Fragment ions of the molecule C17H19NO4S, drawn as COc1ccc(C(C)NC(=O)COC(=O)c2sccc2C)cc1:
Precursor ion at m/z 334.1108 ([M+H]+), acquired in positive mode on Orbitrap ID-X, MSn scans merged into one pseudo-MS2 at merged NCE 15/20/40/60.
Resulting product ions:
135.080 999
105.070 300
91.054 289
79.054 275
77.038 253
103.054 251
95.049 136
120.057 76
51.023 71
125.005 61
92.062 31
78.046 23
65.038 20
